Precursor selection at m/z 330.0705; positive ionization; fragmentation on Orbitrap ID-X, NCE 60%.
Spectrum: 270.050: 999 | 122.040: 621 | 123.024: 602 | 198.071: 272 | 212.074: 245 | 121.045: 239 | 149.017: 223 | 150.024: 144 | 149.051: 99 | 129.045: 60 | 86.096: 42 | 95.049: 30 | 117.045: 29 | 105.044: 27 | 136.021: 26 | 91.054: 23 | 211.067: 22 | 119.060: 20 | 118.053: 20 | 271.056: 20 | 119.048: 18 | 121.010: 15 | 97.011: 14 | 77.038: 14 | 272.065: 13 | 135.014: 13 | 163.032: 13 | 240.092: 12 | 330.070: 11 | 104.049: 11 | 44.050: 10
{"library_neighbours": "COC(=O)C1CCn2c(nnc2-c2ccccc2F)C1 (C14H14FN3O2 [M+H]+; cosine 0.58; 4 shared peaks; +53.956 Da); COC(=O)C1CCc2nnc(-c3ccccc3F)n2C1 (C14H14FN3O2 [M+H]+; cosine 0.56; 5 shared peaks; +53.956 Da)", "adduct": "[M+H]+", "formula": "C16H12FN3O2S", "rdbe": "12", "groups": "carboxylic acid; thioether; benzene ring; aryl fluoride", "smiles": "O=C(O)CSc1nnc(-c2ccc(F)cc2)n1-c1ccccc1"}
